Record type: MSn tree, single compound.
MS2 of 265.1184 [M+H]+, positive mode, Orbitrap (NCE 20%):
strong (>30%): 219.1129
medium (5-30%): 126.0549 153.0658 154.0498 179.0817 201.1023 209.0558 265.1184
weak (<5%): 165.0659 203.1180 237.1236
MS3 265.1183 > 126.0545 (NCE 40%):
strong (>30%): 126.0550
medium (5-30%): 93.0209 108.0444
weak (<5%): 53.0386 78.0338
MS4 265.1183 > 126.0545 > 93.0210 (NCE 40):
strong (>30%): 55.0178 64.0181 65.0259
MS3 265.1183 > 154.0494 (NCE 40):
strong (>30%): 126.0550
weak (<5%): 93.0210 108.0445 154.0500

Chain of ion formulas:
C13H17N2O4+ -(C7H9NO2)-> C6H8NO2+ -(CH5O)-> C5H3NO+
C13H17N2O4+ -(C6H9NO)-> C7H8NO3+
Identify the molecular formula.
C13H16N2O4
Q: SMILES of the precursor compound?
COc1ccnc(C(=O)NC(CC2CC2)C(=O)O)c1
